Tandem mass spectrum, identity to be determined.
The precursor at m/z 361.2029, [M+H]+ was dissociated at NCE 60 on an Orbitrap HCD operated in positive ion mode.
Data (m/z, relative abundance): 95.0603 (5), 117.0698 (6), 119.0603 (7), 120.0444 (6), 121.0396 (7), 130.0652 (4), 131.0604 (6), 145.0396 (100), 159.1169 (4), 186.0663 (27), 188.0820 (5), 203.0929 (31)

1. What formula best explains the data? C22H24N4O
2. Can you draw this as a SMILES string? Cc1c(C(=O)NC(C)c2ccc3c(c2)CCCC3)cnn1-c1ccncc1
